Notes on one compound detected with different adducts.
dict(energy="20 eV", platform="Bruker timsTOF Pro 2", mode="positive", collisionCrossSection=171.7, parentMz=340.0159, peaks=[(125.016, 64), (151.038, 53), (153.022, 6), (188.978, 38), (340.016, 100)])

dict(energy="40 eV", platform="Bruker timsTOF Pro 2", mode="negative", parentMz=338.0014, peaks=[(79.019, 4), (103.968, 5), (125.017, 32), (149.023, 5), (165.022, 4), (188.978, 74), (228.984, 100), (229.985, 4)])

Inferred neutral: 339.0086 from 340.0159 as [M+H]+; 339.0087 from 338.0014 as [M-H]-
Formula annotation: C13H10ClN3O4S
Assigned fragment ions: from the [M+H]+ precursor, 188.978 C7H6ClO2S+, 125.016 C7H6Cl+
In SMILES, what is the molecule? Cc1c(Cl)cccc1S(=O)(=O)Nc1nnc(-c2ccco2)o1
